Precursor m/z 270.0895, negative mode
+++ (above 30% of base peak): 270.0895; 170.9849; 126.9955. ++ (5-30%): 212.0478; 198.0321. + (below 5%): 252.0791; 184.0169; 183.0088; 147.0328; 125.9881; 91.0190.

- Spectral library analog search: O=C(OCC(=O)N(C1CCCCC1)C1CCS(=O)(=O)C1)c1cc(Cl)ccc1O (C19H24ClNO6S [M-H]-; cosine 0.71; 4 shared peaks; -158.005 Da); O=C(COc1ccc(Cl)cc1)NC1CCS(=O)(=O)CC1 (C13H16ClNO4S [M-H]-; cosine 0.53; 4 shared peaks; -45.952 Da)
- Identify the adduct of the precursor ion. [M-H]-
- What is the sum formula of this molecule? C13H18ClNO3
- Annotated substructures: amide; phenol; alcohol; benzene ring; aryl chloride
- Annotated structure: CCN(CC(C)(C)O)C(=O)c1cc(Cl)ccc1O
- Instrument: Orbitrap ID-X
- CE: merged NCE 20/30/60
